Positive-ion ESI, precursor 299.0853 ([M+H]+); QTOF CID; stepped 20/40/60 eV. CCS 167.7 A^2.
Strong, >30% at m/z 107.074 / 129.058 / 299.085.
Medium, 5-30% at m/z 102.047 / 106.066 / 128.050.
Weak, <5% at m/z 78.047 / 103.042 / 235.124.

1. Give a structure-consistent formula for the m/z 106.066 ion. C7H8N+
2. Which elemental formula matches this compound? C16H14N2O2S
3. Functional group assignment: aniline nitrogen; sulfonamide; benzene ring; pyridine
4. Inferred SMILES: Cc1ccc(NS(=O)(=O)c2cccc3cnccc23)cc1
